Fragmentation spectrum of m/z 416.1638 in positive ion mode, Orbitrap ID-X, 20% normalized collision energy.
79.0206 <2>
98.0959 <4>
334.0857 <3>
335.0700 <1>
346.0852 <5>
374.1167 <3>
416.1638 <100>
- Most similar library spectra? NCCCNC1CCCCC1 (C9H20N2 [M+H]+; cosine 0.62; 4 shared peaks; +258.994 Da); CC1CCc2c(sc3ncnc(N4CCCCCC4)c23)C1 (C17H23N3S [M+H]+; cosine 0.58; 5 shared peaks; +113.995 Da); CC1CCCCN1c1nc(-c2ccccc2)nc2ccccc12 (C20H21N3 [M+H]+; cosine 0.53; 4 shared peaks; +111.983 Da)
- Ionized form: [M+H]+
- What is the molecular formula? C21H25N3O4S
- Product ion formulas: 346.0852 C16H16N3O4S+; 98.0959 C6H12N+
- Sum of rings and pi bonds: 11
- functional_groups: lactam; sulfonamide; benzene ring; pyridine; piperidine
- Resolved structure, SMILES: c12cccnc1N(CCC)C(=O)c1cc(S(=O)(=O)N3CCCCC3C)ccc1O2
- State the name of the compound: 8-[(2-METHYLPIPERIDINO)SULFONYL]-11-PROPYLPYRIDO[3,2-B][1,4]BENZOXAZEPIN-10(11H)-ONE
